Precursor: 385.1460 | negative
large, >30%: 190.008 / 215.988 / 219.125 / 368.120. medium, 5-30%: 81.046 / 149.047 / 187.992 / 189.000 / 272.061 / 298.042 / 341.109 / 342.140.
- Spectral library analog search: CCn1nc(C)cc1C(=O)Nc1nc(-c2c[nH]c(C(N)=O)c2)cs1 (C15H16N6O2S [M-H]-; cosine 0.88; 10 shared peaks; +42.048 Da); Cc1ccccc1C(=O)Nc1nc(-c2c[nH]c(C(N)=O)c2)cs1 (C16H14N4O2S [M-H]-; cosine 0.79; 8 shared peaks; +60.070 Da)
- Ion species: [M-H]-
- Possible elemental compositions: C22H23FO5 (+0.8 ppm), C18H22N6O2S (+2.0 ppm), C10H26N8O4S2 (+3.7 ppm), C12H24ClF5N4O2 (+6.4 ppm), C15H32ClN2O3PS (-7.0 ppm); 113 CHNOPSFCl formulas within 10 ppm
- Empirical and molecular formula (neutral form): C18H22N6O2S
- Neutral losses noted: H3N (ammonia) to 368.120, CHNO (isocyanic acid) to 342.140
- Sum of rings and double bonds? 11
- Output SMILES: C(N)(=O)c1cc(-c2csc(NC(=O)c3cc(C)nn3C(CC)CC)n2)c[nH]1
- Instrument: Bruker timsTOF Pro 2
- CE: 40 eV
- Collision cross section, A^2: 203.9
